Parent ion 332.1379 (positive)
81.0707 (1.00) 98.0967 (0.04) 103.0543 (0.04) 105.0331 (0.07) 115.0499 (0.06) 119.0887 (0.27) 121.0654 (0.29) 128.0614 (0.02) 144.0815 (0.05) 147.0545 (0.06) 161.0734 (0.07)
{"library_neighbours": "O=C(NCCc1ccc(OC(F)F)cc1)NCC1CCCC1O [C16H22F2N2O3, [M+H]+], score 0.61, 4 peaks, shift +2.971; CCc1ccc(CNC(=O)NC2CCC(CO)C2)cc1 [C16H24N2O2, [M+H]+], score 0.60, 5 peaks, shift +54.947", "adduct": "[M+Na]+", "formula": "C18H19N3O2", "smiles": "CCc1ccc(C2CCCN2C(=O)c2n[nH]c3ccccc23)o1", "instrument": "Bruker timsTOF Pro 2", "collision_energy": "60 eV", "ccs": "183.3"}
